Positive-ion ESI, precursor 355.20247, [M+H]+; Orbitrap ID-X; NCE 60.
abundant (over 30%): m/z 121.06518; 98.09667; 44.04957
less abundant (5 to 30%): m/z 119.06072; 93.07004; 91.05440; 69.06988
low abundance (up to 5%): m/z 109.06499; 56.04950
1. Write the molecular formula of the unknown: C21H26N2O3
2. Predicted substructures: amide, methoxy, benzene ring, pyridine, piperidine
3. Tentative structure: COc1ccccc1CC(=O)N1CCCC(COc2cccc(C)n2)C1
